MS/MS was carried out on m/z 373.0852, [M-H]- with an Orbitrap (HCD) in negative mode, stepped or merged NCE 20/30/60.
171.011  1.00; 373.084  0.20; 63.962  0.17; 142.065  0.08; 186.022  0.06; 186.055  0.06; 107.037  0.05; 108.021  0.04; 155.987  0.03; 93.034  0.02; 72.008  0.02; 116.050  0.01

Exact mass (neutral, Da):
374.0936
Which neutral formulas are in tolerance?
C11H20F6N2OS2 (+0.9 ppm), C18H15FN2O6 (+2.8 ppm), C18H18N2O5S (-3.1 ppm); 75 CHNOPSFCl formulas within 5 ppm
Which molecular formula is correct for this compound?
C18H18N2O5S
Calculated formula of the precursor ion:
C18H17N2O5S-
Note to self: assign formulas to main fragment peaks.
171.011 C7H7O3S-, 142.065 C10H8N-, 63.962 O2S-
Number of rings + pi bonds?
11
Putative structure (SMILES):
c1cc(OC)ccc1S(=O)(=O)NC(Cc1c[nH]c2ccccc12)C(=O)O
